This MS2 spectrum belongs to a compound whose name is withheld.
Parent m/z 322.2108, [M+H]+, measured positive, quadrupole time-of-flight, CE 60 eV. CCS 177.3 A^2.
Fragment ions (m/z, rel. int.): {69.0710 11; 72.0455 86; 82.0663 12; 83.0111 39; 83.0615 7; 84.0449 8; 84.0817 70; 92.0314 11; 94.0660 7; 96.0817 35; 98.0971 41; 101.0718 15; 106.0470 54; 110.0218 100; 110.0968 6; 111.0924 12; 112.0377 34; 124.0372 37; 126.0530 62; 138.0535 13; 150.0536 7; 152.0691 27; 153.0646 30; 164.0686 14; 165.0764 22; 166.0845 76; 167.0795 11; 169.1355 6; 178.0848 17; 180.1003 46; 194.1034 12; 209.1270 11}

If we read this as [M+H]+, the neutral should be 322.2108 - 1.0073 = 321.2035 Da.
Entry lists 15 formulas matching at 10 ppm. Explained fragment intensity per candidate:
C15H26F3N3O +2.3 ppm, 100%
C13H23N9O +3.0 ppm, 93%
C13H31N5S2 +4.5 ppm, 66%
C12H27N5O5 +7.2 ppm, 78%
C14H28FN3O4 -8.9 ppm, 52%
The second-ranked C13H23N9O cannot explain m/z 106.0470, whereas C15H26F3N3O assigns it as C4H6F2N+.
Preferred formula C15H26F3N3O -- +2.3 ppm, RDBE 3, strongest fragment support.
Consistent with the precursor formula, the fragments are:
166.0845 C7H11F3N+, loss of C8H16N2O
126.0530 C4H7F3N+, loss of C11H20N2O
110.0218 C3H3F3N+, loss of C12H24N2O
84.0817 C5H10N+, loss of C10H17F3N2O
72.0455 C3H6NO+, loss of C12H21F3N2
Give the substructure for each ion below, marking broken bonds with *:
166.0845 *CN(CC(*)(C)C)CC(F)(F)F
84.0817 *NC1CCCC1
It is N-cyclopentyl-2-[2,2-dimethyl-4-(2,2,2-trifluoroethyl)piperazin-1-yl]acetamide, C15H26F3N3O; SMILES string CC1(C)CN(CC(F)(F)F)CCN1CC(=O)NC1CCCC1.
